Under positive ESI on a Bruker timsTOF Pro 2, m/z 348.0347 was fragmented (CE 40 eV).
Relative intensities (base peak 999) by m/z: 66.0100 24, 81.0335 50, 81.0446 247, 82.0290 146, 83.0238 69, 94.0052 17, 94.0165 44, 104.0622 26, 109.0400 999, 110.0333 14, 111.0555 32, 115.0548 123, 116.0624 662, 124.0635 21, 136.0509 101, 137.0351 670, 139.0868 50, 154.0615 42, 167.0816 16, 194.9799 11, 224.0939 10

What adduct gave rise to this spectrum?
[M+H]+
Composition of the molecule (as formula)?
C15H14BrN3O2
Deduced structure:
COc1ccc(C(=O)NC2(c3cccc(Br)c3)CC2)nn1
